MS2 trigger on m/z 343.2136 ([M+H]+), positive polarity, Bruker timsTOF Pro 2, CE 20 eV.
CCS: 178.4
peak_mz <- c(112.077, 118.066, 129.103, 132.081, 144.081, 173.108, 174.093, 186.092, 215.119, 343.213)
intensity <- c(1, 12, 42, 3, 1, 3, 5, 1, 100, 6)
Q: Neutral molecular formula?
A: C19H26N4O2
Q: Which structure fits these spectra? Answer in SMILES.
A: Cc1noc(C)c1CNc1ccccc1CN1CCCC(C(N)=O)C1
